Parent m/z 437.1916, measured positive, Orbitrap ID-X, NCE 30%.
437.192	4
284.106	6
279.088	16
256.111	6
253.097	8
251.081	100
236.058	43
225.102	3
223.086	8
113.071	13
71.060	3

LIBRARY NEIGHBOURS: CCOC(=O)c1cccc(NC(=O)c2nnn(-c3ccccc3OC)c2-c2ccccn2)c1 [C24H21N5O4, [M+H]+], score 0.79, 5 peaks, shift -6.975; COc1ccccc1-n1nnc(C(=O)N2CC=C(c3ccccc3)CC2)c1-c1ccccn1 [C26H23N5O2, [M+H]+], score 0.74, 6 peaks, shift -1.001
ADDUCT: [M+H]+
NEUTRAL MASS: 436.1859
FORMULA: C22H24N6O4
SMILES: CCOC(=O)N1CCN(C(=O)c2nnn(-c3ccccc3OC)c2-c2ccccn2)CC1
